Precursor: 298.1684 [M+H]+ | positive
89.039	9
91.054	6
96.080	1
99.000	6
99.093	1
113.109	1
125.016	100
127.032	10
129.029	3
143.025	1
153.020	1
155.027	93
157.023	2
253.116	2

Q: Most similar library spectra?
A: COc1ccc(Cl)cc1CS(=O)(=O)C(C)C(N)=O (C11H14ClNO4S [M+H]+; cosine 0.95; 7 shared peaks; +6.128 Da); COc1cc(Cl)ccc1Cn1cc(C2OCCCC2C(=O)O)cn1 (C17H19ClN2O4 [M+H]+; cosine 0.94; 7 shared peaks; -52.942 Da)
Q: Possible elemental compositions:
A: C15H24ClN3O (+1.1 ppm), C14H24N3O2P (+1.7 ppm), C14H29Cl2NO (-5.0 ppm), C10H24FN5O2S (-7.9 ppm), C8H23N7O3S (+9.5 ppm); 19 CHNOPSFCl formulas within 10 ppm
Q: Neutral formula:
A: C15H24ClN3O
Q: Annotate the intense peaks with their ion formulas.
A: 155.027 C8H8ClO+; 127.032 C7H8Cl+; 125.016 C7H6Cl+; 99.000 C5H4Cl+; 91.054 C7H7+; 89.039 C7H5+
Q: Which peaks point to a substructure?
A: 125.016 = chlorobenzyl, 91.054 = benzyl/tropylium
Q: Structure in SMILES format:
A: COc1ccc(Cl)cc1CN1CCN(CCCN)CC1
Q: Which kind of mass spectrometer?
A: Bruker timsTOF Pro 2
Q: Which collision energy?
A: 40 eV
Q: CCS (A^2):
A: 175.3
